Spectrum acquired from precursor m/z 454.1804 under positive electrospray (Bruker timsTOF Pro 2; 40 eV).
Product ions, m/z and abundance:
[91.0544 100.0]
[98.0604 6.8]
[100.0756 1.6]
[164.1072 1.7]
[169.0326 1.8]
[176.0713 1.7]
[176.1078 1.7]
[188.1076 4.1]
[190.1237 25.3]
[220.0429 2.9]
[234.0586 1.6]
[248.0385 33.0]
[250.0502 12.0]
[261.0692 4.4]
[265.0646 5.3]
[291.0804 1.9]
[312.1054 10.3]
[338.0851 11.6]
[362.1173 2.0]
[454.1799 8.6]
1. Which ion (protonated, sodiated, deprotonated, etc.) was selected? [M+H]+
2. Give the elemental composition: C24H27N3O4S
3. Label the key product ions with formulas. 261.0692 C13H13N2O2S+; 248.0385 C12H10NO3S+; 190.1237 C12H16NO+; 188.1076 C12H14NO+; 98.0604 C5H8NO+; 91.0544 C7H7+
4. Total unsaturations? 13
5. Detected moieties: amide, methoxy, tertiary amine, benzene ring, morpholine, thiazole
6. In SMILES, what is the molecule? COc1ccc(-c2nc(C(=O)NCC3CN(Cc4ccccc4)CCO3)cs2)cc1OC
7. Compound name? N-[(4-benzylmorpholin-2-yl)methyl]-2-(3,4-dimethoxyphenyl)-1,3-thiazole-4-carboxamide
